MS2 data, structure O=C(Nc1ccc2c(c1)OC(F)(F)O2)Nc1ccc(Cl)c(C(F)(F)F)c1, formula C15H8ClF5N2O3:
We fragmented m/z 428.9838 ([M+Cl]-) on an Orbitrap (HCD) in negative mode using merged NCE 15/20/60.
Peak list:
BIG PEAKS [> 30 %]: 193.998; 393.005. MID-SIZE PEAKS [5–30 %]: 106.029; 428.982. SMALL PEAKS [≤ 5 %]: 78.034; 172.021.
